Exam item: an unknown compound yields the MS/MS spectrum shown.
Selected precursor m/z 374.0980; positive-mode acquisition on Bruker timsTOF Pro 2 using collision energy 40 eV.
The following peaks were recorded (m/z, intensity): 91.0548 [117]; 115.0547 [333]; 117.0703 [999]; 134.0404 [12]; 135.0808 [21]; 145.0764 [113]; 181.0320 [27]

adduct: [M+H]+
formula: C18H16FN3O3S
groups: sulfonamide, benzene ring, aryl fluoride
smiles: Cc1ccc(F)cc1-c1nnc(NS(=O)(=O)c2ccc3c(c2)CCC3)o1
name: N-[5-(5-fluoro-2-methylphenyl)-1,3,4-oxadiazol-2-yl]-2,3-dihydro-1H-indene-5-sulfonamide
